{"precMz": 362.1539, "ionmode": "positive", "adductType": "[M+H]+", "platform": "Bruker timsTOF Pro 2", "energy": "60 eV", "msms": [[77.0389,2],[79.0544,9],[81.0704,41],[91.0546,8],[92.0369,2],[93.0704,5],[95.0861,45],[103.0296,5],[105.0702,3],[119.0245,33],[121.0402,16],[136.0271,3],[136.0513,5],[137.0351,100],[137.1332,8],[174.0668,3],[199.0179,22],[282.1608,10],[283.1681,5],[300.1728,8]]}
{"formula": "C18H23N3O3S", "smiles": "CS(=O)(=O)c1cc(-c2noc(C3CCC4CCCCC4C3)n2)ccn1"}
